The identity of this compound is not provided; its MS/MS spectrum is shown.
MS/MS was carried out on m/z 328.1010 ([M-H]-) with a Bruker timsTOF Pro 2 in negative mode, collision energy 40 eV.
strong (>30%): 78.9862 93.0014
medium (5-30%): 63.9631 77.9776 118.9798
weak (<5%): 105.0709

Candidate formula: C18H19NO3S. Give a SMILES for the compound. CS(=O)(=O)CC(=O)N1Cc2ccccc2CC1c1ccccc1.
